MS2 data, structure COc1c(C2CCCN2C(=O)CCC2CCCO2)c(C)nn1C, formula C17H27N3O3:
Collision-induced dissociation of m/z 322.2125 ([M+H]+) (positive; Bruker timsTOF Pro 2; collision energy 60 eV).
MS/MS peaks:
strong (>30%): 149.071 [C8H9N2O+] 106.065 [C7H8N+] 85.028 [C4H5O2+] 81.070 [C6H9+]
medium (5-30%): 179.118 [C10H15N2O+] 164.094 [C9H12N2O+] 163.086 [C9H11N2O+] 147.091 [C9H11N2+] 127.077 [C7H11O2+] 107.073 [C7H9N+] 96.081 [C6H10N+] 94.065 [C6H8N+] 81.034 [C5H5O+] 79.054 [C6H7+] 77.039 [C6H5+] 70.065 [C4H8N+]
